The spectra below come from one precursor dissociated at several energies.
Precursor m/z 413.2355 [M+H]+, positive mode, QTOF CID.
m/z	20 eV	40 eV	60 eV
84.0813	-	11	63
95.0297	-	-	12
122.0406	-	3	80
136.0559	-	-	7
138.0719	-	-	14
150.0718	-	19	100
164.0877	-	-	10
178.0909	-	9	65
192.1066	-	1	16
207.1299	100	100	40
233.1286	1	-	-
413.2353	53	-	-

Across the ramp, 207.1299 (C12H16FN2+) is the base peak at the low end and 150.0718 (C9H9FN+) at the high end.
FRAGMENTS: 207.1299 C12H16FN2+, 192.1066 C11H13FN2+, 178.0909 C10H11FN2+, 164.0877 C10H11FN+, 150.0718 C9H9FN+, 138.0719 C8H9FN+, 122.0406 C7H5FN+, 95.0297 C6H4F+
FORMULA: C23H29FN4O2
SMILES: C1CN(c2ccc(F)cc2)CCN1C(C)C(=O)N(C)CC(=O)Nc1ccc(C)cc1
NAME: 2-[4-(4-fluorophenyl)piperazin-1-yl]-N-methyl-N-{[(4-methylphenyl)carbamoyl]methyl}propanamide
